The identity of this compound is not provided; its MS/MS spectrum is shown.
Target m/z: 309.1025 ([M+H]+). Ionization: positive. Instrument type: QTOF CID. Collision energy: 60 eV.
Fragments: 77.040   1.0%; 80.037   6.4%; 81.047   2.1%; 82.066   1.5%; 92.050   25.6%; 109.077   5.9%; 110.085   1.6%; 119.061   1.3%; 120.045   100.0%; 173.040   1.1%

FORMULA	C13H16N4O3S
NAME	4-(1-ethyl-2-methyl-1H-imidazole-4-sulfonamido)benzamide
SMILES	CCn1cc(S(=O)(=O)Nc2ccc(C(N)=O)cc2)nc1C
